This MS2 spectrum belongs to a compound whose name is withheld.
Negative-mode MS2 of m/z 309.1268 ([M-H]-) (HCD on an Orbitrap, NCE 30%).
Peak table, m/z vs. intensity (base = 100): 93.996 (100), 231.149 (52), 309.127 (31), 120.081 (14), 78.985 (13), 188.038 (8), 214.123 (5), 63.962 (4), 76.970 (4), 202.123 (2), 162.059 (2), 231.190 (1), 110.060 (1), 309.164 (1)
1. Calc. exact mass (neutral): 310.1351
2. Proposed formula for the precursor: C15H21N2O3S-
3. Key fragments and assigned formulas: 231.149 C14H19N2O-; 214.123 C14H16NO-; 188.038 C7H10NO3S-; 120.081 C8H10N-; 93.996 CH4NO2S-; 78.985 CH3O2S-; 76.970 CHO2S-; 63.962 O2S-
4. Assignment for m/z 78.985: CH3O2S-
5. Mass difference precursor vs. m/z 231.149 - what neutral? CH2O2S
6. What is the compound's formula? C15H22N2O3S
7. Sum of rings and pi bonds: 6
8. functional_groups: amide; sulfonamide; benzene ring; piperidine
9. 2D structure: C1(C(=O)Nc2cc(C)cc(C)c2)CCN(S(C)(=O)=O)CC1
